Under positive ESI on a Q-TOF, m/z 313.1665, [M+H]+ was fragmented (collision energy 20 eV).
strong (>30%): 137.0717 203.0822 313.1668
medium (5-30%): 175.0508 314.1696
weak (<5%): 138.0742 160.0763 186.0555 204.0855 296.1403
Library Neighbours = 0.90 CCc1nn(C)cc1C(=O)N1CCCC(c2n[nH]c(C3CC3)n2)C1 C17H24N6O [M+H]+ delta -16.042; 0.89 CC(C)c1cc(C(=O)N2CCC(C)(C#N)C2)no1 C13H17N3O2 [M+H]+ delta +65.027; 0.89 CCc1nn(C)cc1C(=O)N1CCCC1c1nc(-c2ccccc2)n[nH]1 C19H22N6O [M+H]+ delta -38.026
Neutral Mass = 312.1586
Formula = C17H20N4O2
Fragments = 203.0822 C11H11N2O2+; 186.0555 C11H8NO2+; 175.0508 C9H7N2O2+; 160.0763 C10H10NO+; 137.0717 C7H9N2O+
Smiles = Cc1nn(C)c(C)c1C(=O)N1CCCc2c(C(N)=O)cccc21
